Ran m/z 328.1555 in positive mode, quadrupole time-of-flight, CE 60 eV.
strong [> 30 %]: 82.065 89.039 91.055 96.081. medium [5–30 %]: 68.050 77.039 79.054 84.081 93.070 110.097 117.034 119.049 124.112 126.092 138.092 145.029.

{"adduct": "[M+H]+", "formula": "C19H21NO4", "smiles": "O=C(COc1ccc2ccc(=O)oc2c1)N1CCCC(C2CC2)C1", "name": "7-[2-(3-cyclopropylpiperidin-1-yl)-2-oxoethoxy]-2H-chromen-2-one"}
